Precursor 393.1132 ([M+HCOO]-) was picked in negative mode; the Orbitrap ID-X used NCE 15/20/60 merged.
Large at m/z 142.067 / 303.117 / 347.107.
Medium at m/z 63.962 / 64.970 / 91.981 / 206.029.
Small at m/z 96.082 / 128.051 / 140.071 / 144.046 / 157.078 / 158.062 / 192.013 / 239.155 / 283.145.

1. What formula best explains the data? C17H20N2O4S
2. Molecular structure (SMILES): CCC1C(C(=O)O)CCN1S(=O)(=O)c1c(C)ccc2cccnc12
